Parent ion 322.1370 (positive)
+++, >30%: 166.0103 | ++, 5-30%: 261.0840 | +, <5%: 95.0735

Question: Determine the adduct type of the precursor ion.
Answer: [M+H]+
Question: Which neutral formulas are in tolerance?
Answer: C16H17F2N3O2 (+2.6 ppm), C11H18ClF2N7 (+5.3 ppm), C9H20N7O4P (-5.3 ppm), C11H20FN5O3S (+8.2 ppm), C11H15F4N7 (-8.7 ppm); 42 CHNOPSFCl formulas within 10 ppm
Question: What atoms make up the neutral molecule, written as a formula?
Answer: C16H17F2N3O2
Question: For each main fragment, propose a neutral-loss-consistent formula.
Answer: 261.0840 C14H11F2N2O+; 166.0103 C8H2F2NO+
Question: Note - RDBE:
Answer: 9
Question: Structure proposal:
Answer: N#Cc1cc(F)c(C(=O)N2CCCC(CC(N)=O)CC2)c(F)c1
Question: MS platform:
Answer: Bruker timsTOF Pro 2
Question: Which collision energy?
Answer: 40 eV
Question: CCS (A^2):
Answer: 171.8
